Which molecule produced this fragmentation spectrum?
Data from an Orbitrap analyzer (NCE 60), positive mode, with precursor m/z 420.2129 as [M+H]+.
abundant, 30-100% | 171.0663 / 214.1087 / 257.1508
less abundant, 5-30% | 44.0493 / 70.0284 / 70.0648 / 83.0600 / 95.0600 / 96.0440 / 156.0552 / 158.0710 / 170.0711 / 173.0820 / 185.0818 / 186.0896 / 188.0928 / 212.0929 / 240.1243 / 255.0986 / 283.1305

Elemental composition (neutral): C22H25N7O2
Proposed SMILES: COc1ccc(C)cc1NC(=O)N1CCN(c2ccc(Nc3ccccn3)nn2)CC1
